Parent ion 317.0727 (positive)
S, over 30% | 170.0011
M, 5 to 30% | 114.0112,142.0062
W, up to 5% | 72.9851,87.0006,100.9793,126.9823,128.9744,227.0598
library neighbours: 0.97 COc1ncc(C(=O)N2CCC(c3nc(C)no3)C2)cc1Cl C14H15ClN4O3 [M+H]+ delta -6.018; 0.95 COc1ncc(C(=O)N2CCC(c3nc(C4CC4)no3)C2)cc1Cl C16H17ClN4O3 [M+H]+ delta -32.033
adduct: [M+H]+
candidate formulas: C16H10F2N2O3 (-1.7 ppm), C13H17ClN2O3S (+1.8 ppm), C9H10F2N8OS (-3.8 ppm), C14H10ClFN6 (+4.7 ppm), C12H14F2N4S2 (+8.3 ppm); 77 CHNOPSFCl formulas within 10 ppm
formula: C13H17ClN2O3S
fragments: 170.0011 C7H5ClNO2+; 142.0062 C6H5ClNO+; 126.9823 C5H2ClNO+; 114.0112 C5H5ClN+
rdbe: 6
name: 4-(5-chloro-6-methoxypyridine-3-carbonyl)-2,6-dimethyl-1lambda4-thiomorpholin-1-one
smiles: COc1ncc(C(=O)N2CC(C)S(=O)C(C)C2)cc1Cl
instrument: Bruker timsTOF Pro 2
collision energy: 40 eV
